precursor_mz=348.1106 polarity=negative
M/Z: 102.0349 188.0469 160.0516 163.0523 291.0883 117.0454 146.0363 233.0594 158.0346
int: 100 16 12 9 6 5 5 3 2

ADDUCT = [M-H]-
CANDIDATE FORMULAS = C18H15N5O3 (+1.1 ppm), C10H19N7O5S (+3.0 ppm), C16H14F3N5O (+8.1 ppm); 77 CHNOPSFCl formulas within 10 ppm
FORMULA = C18H15N5O3
PRECURSOR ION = C18H14N5O3-
GROUPS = amide; benzene ring; furan; pyrimidine
SMILES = n1cnc(NC(=O)c2ccc(-c3nnc(C)o3)cc2)c2c(C)c(C)oc12
INSTRUMENT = Bruker timsTOF Pro 2
COLLISION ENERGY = 60 eV
CCS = 190.1
